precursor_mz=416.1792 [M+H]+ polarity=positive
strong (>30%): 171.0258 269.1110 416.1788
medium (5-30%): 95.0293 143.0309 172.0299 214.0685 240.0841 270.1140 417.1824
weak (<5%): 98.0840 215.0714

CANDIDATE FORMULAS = C22H23F2N3O3 (+2.8 ppm), C19H30ClN3O3S (+5.5 ppm), C18H32Cl2FNO4 (+6.5 ppm); 123 CHNOPSFCl formulas within 10 ppm
FORMULA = C22H23F2N3O3
FRAGMENTS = 269.1110 C13H15F2N2O2+; 214.0685 C10H10F2NO2+; 171.0258 C8H5F2O2+
SMILES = O=C(c1cccc(OC(F)F)c1)N1CCN(CC(=O)N2CCc3ccccc32)CC1
NAME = 2-{4-[3-(difluoromethoxy)benzoyl]piperazin-1-yl}-1-(2,3-dihydro-1H-indol-1-yl)ethan-1-one
INSTRUMENT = Bruker timsTOF Pro 2
COLLISION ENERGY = stepped 20/40/60 eV
CCS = 207.3
